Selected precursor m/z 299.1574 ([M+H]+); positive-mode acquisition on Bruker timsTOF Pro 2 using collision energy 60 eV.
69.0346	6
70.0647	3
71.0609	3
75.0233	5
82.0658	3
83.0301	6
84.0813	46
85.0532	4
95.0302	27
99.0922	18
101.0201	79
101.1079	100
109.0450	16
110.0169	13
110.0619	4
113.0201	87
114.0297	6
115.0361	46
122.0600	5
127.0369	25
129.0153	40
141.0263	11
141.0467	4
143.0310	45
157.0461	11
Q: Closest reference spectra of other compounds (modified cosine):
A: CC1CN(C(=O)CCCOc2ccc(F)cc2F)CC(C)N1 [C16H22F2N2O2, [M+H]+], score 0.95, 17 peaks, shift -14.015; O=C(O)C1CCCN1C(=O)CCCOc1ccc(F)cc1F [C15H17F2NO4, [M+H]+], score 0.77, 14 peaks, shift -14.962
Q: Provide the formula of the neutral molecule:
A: C15H20F2N2O2
Q: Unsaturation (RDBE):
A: 6
Q: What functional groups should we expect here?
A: amide, secondary amine, benzene ring, piperazine, aryl fluoride
Q: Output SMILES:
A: CC1CN(C(=O)CCCOc2ccc(F)cc2F)CCN1
Q: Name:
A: 4-(2,4-difluorophenoxy)-1-(3-methylpiperazin-1-yl)butan-1-one
